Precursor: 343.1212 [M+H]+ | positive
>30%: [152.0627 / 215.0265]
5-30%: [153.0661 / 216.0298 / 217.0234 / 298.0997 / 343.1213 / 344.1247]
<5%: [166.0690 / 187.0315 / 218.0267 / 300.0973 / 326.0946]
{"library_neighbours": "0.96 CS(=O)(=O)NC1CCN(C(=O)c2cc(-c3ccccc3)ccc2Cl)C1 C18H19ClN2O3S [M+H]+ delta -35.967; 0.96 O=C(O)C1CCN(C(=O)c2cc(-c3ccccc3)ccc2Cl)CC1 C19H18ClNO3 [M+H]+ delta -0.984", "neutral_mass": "342.1135", "formula": "C19H19ClN2O2", "fragments": "298.0997 C18H17ClNO+; 215.0265 C13H8ClO+; 152.0627 C12H8+", "groups": "amide; benzene ring; piperidine; aryl chloride", "smiles": "NC(=O)C1CCN(C(=O)c2cc(-c3ccccc3)ccc2Cl)CC1", "instrument": "Bruker timsTOF Pro 2", "collision_energy": "stepped 20/40/60 eV", "ccs": "182.1"}
